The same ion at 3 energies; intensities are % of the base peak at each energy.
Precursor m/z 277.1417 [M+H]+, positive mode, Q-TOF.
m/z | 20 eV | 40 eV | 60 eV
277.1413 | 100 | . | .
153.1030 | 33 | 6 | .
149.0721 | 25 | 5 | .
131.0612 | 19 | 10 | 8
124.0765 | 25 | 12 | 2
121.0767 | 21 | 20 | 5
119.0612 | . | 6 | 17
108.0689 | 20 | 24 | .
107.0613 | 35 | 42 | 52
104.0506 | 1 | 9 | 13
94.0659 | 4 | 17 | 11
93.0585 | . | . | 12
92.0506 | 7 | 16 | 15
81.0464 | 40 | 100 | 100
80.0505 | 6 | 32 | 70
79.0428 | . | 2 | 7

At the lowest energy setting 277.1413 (C12H17N6O2+) is the base peak; at the highest, 81.0464 (C4H5N2+) is.
Question: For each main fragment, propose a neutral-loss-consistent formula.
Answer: 149.0721 C8H9N2O+; 124.0765 C7H10NO+; 108.0689 C6H8N2+; 107.0613 C6H7N2+; 104.0506 C7H6N+; 94.0659 C6H8N+; 93.0585 C6H7N+; 92.0506 C6H6N+
Question: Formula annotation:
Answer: C12H16N6O2
Question: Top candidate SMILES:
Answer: COC1CN(C(=O)Cn2cccn2)CC1c1c[nH]nn1
